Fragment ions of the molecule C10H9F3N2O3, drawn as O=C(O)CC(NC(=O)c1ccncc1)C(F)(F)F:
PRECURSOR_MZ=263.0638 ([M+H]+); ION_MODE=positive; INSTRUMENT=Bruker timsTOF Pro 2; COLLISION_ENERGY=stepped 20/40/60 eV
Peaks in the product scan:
strong (>30%): 79.0425 203.0432 263.0648
medium (5-30%): 107.0373
weak (<5%): 123.0560 245.0540
